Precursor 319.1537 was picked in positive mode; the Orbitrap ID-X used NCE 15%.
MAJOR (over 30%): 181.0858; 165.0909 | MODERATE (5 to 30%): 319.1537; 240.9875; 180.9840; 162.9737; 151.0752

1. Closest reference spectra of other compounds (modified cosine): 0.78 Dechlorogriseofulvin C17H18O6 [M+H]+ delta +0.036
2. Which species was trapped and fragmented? [M+H]+
3. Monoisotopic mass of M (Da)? 318.1467
4. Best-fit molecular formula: C18H22O5
5. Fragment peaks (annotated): 181.0858 C10H13O3+; 165.0909 C10H13O2+; 151.0752 C9H11O2+
6. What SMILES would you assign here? c1(OC)cc(CCc2cc(OC)c(O)c(OC)c2)ccc1OC
7. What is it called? Chrysotoxine
8. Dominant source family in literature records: Orchidaceae
